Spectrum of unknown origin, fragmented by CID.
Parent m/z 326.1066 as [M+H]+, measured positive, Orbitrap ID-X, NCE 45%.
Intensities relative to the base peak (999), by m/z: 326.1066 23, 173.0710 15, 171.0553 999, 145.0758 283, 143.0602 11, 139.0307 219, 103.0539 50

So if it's [M+H]+, the molecule itself is 326.1066 - 1.0073 = 325.0993 Da.
Elemental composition C18H16ClN3O (+3.5 ppm, RDBE 12), picked from 28 formulas within 5 ppm.
Fragments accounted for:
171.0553 C10H7N2O+, loss of C8H10ClN
145.0758 C9H9N2+, loss of C9H8ClNO
139.0307 C8H8Cl+, loss of C10H9N3O
103.0539 C8H7+, loss of C10H10ClN3O
Identified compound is N-[2-(4-CHLOROPHENYL)ETHYL]-1-(PYRIDIN-3-YL)-1H-PYRROLE-2-CARBOXAMIDE; C18H16ClN3O; O=C(NCCc1ccc(Cl)cc1)c1cccn1-c1cccnc1
